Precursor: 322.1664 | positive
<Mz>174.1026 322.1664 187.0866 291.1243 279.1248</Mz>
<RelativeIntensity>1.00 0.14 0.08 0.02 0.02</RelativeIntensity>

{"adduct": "[M+H]+", "neutral_mass": "321.1590", "formula": "C18H19N5O", "name": "N-(1-{5H,6H,7H-cyclopenta[c]pyridazin-3-yl}azetidin-3-yl)-N-methyl-1,3-benzoxazol-2-amine", "smiles": "CN(c1nc2ccccc2o1)C1CN(c2cc3c(nn2)CCC3)C1", "instrument": "Orbitrap ID-X", "collision_energy": "NCE 30%"}
